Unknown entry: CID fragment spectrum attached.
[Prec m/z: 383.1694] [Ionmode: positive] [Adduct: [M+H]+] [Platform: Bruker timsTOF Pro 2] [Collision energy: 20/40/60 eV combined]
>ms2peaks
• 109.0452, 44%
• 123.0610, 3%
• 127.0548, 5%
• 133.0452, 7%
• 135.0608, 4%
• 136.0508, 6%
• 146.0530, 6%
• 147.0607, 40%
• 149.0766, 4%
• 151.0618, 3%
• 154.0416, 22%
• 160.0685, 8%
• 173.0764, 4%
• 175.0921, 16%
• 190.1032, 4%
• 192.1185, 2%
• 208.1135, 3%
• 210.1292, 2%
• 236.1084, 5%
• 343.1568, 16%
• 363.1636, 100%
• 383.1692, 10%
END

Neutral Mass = 382.1617
Formula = C18H21F3N4O2
Smiles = n1cc(NC(=O)N2CCC(CO)(Cc3ccc(F)cc3)C2)c(C(F)F)n1C
